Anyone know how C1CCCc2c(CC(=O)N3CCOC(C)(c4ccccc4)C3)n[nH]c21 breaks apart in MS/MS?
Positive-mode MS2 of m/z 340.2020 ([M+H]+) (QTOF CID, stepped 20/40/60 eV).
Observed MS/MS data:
107.0615, 12%
135.0926, 97%
160.1130, 13%
163.0877, 18%
178.1235, 27%
206.1295, 9%
322.1923, 57%
340.2023, 100%
